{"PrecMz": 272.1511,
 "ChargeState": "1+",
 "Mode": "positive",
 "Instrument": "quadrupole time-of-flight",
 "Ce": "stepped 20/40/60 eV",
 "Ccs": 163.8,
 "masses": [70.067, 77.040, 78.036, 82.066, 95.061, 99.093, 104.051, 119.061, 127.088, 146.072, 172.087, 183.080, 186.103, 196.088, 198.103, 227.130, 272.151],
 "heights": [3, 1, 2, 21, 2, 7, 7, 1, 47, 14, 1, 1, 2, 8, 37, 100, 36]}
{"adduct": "[M+H]+", "formula": "C14H17N5O", "smiles": "C1(c2nc(-c3ccccc3)n[nH]2)CCCN1CC(N)=O"}
